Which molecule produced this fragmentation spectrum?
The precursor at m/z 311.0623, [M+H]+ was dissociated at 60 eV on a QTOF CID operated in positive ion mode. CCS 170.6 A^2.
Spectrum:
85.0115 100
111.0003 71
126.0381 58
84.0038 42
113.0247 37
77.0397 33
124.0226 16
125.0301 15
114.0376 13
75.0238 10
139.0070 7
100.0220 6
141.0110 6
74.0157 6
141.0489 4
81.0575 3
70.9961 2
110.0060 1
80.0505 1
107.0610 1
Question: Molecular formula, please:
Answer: C14H15ClN2O2S
Question: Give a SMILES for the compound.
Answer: O=C(COc1ccccc1Cl)NCCc1csc(C)n1
